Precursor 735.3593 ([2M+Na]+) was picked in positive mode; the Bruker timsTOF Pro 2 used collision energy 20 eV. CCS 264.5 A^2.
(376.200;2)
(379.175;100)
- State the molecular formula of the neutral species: C19H24N4O3
- Fragment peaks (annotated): 379.175 C19H24N4NaO3+
